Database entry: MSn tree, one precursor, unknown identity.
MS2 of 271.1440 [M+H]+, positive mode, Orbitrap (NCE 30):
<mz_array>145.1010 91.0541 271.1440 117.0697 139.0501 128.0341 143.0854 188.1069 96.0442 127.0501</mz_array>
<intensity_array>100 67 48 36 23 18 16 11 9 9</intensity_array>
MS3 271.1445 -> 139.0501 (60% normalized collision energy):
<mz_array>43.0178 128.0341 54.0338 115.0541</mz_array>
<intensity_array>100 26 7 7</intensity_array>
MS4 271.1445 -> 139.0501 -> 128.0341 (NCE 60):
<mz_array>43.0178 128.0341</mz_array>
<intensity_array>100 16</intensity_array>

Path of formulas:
C16H19N2O2+ -(C10H12)-> C6H7N2O2+
{"formula": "C16H18N2O2", "smiles": "Cc1cc(C(=O)N2CCC(Cc3ccccc3)C2)no1"}
